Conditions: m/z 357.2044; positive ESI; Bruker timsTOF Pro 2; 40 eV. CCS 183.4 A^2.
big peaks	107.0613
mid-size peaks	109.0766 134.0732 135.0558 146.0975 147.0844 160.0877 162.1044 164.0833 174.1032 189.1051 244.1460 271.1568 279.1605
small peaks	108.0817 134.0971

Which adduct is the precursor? [M+H]+. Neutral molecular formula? C18H24N6O2. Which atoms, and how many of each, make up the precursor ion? C18H25N6O2+. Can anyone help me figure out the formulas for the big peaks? 244.1460 C14H18N3O+; 164.0833 C8H10N3O+; 162.1044 C9H12N3+; 109.0766 C6H9N2+; 107.0613 C6H7N2+. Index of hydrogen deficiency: 10. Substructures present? amide; methoxy; pyrrolidine; pyrimidine. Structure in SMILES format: COCc1n[nH]c(C2CN(C(=O)c3cc(C)nc(C)n3)CC2C2CC2)n1.
